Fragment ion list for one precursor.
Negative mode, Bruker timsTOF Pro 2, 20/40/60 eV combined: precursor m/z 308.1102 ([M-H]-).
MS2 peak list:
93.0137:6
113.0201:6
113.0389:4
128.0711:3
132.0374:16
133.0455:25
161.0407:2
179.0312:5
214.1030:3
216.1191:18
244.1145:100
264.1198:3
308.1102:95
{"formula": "C16H17F2NO3", "smiles": "O=C(O)C1CCCCN1C(=O)C1CC1c1ccc(F)cc1F"}
